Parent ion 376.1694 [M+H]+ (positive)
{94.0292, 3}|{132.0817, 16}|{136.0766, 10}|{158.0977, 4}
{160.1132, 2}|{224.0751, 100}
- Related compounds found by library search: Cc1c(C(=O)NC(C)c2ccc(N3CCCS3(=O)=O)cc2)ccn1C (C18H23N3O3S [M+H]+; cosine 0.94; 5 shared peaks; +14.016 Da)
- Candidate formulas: C19H25N3O3S (+1.2 ppm), C16H32ClF2NS2 (-3.1 ppm), C11H24ClF2N7O3 (+6.4 ppm), C15H29Cl2F2N3O (-9.2 ppm); 82 CHNOPSFCl formulas within 10 ppm
- Candidate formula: C19H25N3O3S
- What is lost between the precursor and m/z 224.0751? C8H12N2O
- Predicted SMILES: CC(NC(=O)c1cccn1C(C)C)c1ccc(N2CCCS2(=O)=O)cc1
- Instrument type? Bruker timsTOF Pro 2
- Which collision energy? 40 eV
- CCS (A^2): 193.0
